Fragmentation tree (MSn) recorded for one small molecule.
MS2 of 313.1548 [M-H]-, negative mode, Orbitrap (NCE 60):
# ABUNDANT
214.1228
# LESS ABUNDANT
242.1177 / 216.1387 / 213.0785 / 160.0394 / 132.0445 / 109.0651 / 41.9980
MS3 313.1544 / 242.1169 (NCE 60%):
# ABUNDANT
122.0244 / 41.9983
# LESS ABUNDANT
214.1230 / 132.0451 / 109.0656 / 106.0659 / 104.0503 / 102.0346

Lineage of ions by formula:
C18H21N2O3-, minus C3H5NO gives C15H16NO2-
{"formula": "C18H22N2O3", "smiles": "N#CCCN(Cc1ccccc1)C(=O)C1CCCCC1C(=O)O"}
